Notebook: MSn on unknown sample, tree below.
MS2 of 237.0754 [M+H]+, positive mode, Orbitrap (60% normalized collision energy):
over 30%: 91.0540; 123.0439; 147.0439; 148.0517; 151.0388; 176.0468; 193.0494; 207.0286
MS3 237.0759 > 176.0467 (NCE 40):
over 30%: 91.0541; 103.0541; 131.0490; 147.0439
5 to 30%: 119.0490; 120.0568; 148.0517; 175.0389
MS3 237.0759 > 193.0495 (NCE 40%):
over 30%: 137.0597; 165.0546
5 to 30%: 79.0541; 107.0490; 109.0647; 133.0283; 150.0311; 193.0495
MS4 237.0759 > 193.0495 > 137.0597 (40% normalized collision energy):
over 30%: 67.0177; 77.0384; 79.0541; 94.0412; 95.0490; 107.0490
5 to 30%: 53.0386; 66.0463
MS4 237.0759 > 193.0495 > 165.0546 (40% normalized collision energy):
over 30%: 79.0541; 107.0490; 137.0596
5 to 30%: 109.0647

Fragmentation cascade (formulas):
C12H13O5+ -(C2H5O2)-> C10H8O3+
C12H13O5+ -(C2H4O)-> C10H9O4+ -(C2O2)-> C8H9O2+
C12H13O5+ -(C2H4O)-> C10H9O4+ -(CO)-> C9H9O3+
1. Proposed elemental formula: C12H12O5
2. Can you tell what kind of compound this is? Coumarins and derivatives
3. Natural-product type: Shikimates and Phenylpropanoids / Coumarins / Simple coumarins
4. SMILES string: COc1cc2ccc(=O)oc2c(OC)c1OC
5. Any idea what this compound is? Dimethylfraxetin
6. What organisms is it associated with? Zanthoxylum ailanthoides, Zanthoxylum nitidum, Zanthoxylum integrifoliolum, Bupleurum salicifolium and others
